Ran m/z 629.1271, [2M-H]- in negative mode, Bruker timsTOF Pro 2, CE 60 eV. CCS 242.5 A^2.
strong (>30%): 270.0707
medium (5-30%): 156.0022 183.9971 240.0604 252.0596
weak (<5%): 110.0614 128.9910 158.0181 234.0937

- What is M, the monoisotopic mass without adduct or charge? 315.0674
- Assigned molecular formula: C14H15ClFNO4
- Assign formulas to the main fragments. 270.0707 C13H14ClFNO2-, 183.9971 C8H4ClFNO-, 156.0022 C7H4ClFN-
- Which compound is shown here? 2-(4-chloro-3-fluorophenyl)-2-[(oxan-4-yl)formamido]acetic acid
- Connectivity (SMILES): O=C(NC(C(=O)O)c1ccc(Cl)c(F)c1)C1CCOCC1
